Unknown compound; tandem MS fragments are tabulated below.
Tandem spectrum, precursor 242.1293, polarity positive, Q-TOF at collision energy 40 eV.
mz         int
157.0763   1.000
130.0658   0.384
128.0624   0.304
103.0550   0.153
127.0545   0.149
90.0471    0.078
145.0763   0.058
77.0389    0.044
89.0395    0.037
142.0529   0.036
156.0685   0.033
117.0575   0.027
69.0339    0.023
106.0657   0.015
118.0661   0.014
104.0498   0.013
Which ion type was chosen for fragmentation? [M+H]+. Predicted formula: C14H15N3O. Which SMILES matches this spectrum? O=C(NCc1ccc(-n2cccn2)cc1)C1CC1. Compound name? N-{[4-(1H-pyrazol-1-yl)phenyl]methyl}cyclopropanecarboxamide.
